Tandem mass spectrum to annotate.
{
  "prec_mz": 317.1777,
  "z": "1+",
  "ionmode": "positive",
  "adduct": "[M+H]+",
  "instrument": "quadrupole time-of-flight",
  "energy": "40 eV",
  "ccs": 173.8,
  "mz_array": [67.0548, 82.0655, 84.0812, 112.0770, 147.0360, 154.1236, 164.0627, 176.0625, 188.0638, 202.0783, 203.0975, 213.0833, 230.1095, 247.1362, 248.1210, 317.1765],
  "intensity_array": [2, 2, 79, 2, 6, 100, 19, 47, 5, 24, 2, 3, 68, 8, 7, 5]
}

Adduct [M+H]+ -> M = 317.1777 - 1.0073 = 316.1704 Da
Accurate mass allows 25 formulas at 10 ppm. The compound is C17H21FN4O (+1.5 ppm, 9 rings plus double bonds).
Major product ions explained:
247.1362 C13H16FN4+, loss of C4H6O
230.1095 C13H13FN3+, loss of C4H9NO
202.0783 C11H9FN3+, loss of C6H13NO
188.0638 C10H7FN3+, loss of C7H15NO
176.0625 C9H7FN3+, loss of C8H15NO
164.0627 C8H7FN3+, loss of C9H15NO
154.1236 C9H16NO+, loss of C8H6FN3
147.0360 C8H4FN2+, loss of C9H18N2O
84.0812 C5H10N+, loss of C12H12FN3O; tetrahydropyridinium (piperidine type)
Correct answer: c12cc(F)ccc1ncnc2N1CCCC(NC(=O)CCC)C1 with formula C17H21FN4O
A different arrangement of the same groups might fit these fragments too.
